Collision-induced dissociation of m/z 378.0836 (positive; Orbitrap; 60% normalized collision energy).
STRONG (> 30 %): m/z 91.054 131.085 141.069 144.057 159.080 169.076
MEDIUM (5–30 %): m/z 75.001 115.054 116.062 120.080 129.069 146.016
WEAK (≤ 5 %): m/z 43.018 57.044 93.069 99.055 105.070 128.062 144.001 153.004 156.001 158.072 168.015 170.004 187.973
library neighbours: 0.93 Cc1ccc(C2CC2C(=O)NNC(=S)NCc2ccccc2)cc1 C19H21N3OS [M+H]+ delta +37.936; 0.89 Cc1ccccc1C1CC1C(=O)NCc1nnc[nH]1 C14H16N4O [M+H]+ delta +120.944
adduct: [M+H]+
neutral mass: 377.0765
candidate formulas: C18H17ClFN3OS (-0.4 ppm), C12H25Cl2N3O2S2 (-0.5 ppm), C13H26Cl2NO3PS (+4.0 ppm); 73 CHNOPSFCl formulas within 5 ppm
formula: C18H17ClFN3OS
rdbe: 11
class: Benzene and substituted derivatives / Halobenzenes
smiles: Cc1ccc(C2CC2C(=O)NNC(=S)Nc2ccc(F)c(Cl)c2)cc1
